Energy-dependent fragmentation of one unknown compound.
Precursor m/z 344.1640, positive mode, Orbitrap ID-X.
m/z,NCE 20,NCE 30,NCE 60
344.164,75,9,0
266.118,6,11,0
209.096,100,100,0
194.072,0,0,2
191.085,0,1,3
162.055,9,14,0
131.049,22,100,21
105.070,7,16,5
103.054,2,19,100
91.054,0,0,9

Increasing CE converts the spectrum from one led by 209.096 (C15H13O+) to one led by 103.054 (C8H7+).
Adduct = [M+H]+
Fragments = 266.118 C17H16NO2+, 209.096 C15H13O+, 162.055 C9H8NO2+, 131.049 C9H7O+, 105.070 C8H9+, 103.054 C8H7+
Formula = C23H21NO2
Smiles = CC(=O)c1cccc(NC(=O)c2ccccc2CCc2ccccc2)c1
